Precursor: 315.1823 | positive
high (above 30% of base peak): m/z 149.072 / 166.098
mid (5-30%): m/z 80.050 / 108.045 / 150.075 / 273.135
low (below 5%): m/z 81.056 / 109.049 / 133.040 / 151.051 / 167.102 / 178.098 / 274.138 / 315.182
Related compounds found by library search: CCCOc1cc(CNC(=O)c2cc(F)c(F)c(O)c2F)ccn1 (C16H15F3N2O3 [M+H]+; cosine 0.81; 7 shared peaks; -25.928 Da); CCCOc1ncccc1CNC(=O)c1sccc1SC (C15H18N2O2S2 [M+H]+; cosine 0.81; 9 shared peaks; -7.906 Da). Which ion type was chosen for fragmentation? [M+H]+. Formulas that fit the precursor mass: C17H22N4O2 (+2.4 ppm), C17H30OS2 (+3.9 ppm), C16H26O6 (+6.6 ppm), C10H27FN6S2 (+8.8 ppm), C11H27ClN4O4 (+9.4 ppm); 28 CHNOPSFCl formulas within 10 ppm. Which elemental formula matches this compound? C17H22N4O2. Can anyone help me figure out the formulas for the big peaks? 273.135 C14H17N4O2+, 166.098 C8H12N3O+, 149.072 C8H9N2O+, 108.045 C6H6NO+, 80.050 C5H6N+. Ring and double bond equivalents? 9. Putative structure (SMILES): CC(C)Oc1ccc(CNC(=O)c2cc(C3CC3)n(C)n2)cn1. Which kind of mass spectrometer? Bruker timsTOF Pro 2. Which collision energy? 20/40/60 eV combined. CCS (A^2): 187.0.
